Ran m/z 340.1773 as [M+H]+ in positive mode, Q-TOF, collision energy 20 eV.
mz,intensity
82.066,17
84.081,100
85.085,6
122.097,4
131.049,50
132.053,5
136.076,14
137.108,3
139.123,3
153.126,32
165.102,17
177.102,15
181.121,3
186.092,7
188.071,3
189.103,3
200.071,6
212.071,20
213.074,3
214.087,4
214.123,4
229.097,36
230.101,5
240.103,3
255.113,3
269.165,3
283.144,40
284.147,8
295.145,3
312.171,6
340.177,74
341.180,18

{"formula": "C18H21N5O2", "smiles": "Cc1c(C(=O)NCc2cc3ccccc3o2)nnn1C1CCNCC1"}
